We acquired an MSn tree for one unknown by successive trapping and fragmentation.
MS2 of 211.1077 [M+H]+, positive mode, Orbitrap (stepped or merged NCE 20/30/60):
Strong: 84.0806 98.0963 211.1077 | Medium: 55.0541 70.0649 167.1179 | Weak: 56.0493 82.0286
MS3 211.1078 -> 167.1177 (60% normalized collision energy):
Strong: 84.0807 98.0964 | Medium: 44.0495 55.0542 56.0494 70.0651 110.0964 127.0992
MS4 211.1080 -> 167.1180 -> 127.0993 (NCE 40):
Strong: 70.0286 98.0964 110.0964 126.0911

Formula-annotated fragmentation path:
C10H15N2O3+ -(CO2)-> C9H15N2O+ -(C2H2N)-> C7H13NO+
{"formula": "C10H14N2O3", "smiles": "O=C(O)c1cc(CN2CCCCC2)on1"}
